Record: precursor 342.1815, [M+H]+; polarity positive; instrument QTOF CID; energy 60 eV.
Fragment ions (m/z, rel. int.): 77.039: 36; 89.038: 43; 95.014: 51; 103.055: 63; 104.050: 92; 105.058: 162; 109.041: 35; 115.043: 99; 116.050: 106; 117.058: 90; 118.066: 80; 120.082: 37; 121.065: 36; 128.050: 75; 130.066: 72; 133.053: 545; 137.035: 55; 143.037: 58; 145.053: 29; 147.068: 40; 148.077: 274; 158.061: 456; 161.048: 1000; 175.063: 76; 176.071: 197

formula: C19H23N3O3
smiles: c1cc(=O)n(C)nc1C(=O)N1c2c(OC)cccc2C(C)CC1(C)C
